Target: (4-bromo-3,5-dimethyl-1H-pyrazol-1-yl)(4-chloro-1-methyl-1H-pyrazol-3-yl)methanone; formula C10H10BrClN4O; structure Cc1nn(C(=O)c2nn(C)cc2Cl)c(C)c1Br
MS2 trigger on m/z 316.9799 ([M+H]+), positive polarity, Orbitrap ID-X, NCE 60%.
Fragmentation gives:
>30%: 143.0005
5-30%: 80.0365, 87.9945
<5%: 73.9788
